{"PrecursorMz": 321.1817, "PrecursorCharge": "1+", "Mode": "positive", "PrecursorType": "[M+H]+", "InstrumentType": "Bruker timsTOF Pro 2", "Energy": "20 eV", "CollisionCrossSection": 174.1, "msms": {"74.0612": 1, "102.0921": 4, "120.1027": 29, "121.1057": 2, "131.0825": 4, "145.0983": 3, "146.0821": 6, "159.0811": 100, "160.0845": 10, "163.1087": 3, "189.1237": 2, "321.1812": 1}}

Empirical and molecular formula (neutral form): C17H24N2O4. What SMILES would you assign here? C(CC(CO)NC(=O)NC(C)c1oc2ccccc2c1C)OC. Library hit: 3-(1-hydroxy-4-methoxybutan-2-yl)-1-[(1S)-1-(3-methyl-1-benzofuran-2-yl)ethyl]urea.
